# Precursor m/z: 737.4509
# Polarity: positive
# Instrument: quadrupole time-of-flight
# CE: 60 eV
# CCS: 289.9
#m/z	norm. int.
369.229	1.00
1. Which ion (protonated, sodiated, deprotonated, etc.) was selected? [2M+H]+
2. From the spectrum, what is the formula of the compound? C21H28N4O2
3. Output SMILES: O=C(COC1CCCCC1)Nc1ccc(-c2nnc3n2CCCCC3)cc1
